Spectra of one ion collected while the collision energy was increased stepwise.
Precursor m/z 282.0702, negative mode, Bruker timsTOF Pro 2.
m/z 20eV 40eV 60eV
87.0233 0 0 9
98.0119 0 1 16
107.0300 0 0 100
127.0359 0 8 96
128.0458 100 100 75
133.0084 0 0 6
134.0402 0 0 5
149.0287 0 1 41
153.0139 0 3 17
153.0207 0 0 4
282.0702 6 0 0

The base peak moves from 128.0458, C4H6N3O2-, at the lowest energy to 107.0300, C7H4F-, at the highest.
1. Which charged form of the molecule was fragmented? [M-H]-
2. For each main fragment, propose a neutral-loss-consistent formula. 149.0287 C8H4FNO-, 128.0458 C4H6N3O2-, 127.0359 C7H5F2-, 107.0300 C7H4F-, 98.0119 C3H2N2O2-
3. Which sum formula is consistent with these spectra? C12H11F2N3O3
4. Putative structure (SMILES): C(=O)(Cc1cc(F)ccc1F)N(C)Cc1noc(O)n1
